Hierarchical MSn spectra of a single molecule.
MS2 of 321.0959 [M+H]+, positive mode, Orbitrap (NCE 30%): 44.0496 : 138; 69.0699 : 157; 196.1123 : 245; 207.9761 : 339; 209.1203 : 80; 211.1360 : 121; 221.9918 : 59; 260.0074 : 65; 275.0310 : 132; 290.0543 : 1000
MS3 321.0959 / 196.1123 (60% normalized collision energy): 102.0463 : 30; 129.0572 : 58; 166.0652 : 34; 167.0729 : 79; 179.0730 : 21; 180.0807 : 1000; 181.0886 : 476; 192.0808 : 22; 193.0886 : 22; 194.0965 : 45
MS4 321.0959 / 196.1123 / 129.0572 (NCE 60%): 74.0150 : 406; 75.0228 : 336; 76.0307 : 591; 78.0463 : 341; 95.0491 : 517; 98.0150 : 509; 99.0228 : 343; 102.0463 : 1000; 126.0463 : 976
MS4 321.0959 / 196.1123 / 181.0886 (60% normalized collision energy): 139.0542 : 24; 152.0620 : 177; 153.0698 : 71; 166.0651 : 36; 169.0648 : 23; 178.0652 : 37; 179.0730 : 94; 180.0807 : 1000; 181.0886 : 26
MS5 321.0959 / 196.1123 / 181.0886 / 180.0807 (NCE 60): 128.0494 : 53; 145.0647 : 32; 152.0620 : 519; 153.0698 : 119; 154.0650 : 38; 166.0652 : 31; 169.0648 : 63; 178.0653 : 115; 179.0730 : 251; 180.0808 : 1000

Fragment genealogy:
C16H22BrN2+, minus C2H8BrN gives C14H14N+, minus CH3 gives C13H11N+, minus H gives C13H10N+
Question: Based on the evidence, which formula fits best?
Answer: C16H21BrN2
Question: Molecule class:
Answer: Indoles and derivatives / Tryptamines and derivatives
Question: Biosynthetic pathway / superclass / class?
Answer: Alkaloids; Tryptophan alkaloids; Simple indole alkaloids
Question: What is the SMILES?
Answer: CNCCc1c(C(C)(C)C=C)[nH]c2cc(Br)ccc12
Question: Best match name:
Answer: desformylflustrabromine
Question: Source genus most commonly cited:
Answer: Flustra
